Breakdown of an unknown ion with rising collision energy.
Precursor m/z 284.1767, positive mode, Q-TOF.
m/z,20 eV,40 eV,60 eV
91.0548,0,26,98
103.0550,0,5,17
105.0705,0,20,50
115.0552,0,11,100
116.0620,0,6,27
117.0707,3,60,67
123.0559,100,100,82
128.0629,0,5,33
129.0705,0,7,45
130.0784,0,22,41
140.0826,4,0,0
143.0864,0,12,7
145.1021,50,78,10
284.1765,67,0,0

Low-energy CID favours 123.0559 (C6H7N2O+), whereas high-energy CID favours 115.0552 (C9H7+).
1. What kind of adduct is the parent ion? [M+H]+
2. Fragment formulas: 145.1021 C11H13+; 143.0864 C11H11+; 130.0784 C10H10+; 129.0705 C10H9+; 128.0629 C10H8+; 123.0559 C6H7N2O+; 117.0707 C9H9+; 115.0552 C9H7+
3. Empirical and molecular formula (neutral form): C17H21N3O
4. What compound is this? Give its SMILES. Cc1nn(C)cc1C(=O)NCC1CCCc2ccccc21
